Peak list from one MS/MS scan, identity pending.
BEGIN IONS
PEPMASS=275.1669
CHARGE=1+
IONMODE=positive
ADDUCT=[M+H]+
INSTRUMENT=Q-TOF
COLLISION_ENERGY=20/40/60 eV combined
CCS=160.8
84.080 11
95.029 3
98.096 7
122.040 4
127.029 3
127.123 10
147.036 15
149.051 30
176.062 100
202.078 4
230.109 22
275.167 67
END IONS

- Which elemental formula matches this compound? C15H19FN4
- SMILES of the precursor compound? N1(c2ncnc3cccc(F)c23)CCC(N(C)C)CC1
